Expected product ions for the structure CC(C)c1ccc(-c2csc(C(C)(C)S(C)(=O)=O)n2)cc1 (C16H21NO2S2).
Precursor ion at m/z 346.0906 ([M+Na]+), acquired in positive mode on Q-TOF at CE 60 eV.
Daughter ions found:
strong (>30%): 202.0682 [C12H12NS+] 135.0257 228.0839 [C14H14NS+] 91.0544 [C7H7+]
medium (5-30%): 134.0191 132.0807
weak (<5%): 244.1180 [C15H18NS+] 132.0844 203.0809 161.0437 204.0650
CCS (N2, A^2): 182.7
